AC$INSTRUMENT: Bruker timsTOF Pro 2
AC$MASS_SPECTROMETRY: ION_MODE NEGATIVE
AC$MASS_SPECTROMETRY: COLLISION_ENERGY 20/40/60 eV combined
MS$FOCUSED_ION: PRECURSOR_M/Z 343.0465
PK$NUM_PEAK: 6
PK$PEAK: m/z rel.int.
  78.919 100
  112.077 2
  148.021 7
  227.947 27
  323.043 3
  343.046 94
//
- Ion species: [M-H]-
- Molecular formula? C14H18BrFN2O2
- Which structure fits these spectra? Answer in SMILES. O=C(NCc1cc(F)ccc1Br)N1CCCC(CO)C1
